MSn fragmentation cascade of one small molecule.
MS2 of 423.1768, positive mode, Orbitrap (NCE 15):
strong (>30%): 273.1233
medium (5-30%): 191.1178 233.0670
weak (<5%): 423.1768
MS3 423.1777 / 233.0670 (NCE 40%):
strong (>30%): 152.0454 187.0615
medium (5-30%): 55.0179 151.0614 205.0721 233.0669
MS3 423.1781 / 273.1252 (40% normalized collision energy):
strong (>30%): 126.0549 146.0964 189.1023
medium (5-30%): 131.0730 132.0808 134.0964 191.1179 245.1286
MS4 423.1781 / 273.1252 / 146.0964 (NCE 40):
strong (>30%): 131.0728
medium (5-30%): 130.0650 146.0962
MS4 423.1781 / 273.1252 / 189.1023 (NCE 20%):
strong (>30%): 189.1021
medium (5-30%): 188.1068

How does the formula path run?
C21H23N6O4+, minus C11H14N2O gives C10H9N4O3+
C21H23N6O4+, minus C6H6N4O gives C15H17N2O3+, minus C5H5NO3 gives C10H12N+
C21H23N6O4+, minus C6H6N4O gives C15H17N2O3+, minus C4H4O2 gives C11H13N2O+
1. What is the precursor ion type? [M+H]+
2. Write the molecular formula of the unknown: C21H22N6O4
3. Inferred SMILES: Cc1ccc(N2CCN(C(=O)CCC(=O)Nc3ccc4[nH]c(=O)[nH]c4n3)CC2=O)cc1
